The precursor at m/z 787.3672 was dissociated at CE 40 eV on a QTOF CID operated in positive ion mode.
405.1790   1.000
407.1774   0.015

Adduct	[2M+Na]+
Formula	C22H26N2O4
Fragments	405.1790 C22H26N2NaO4+
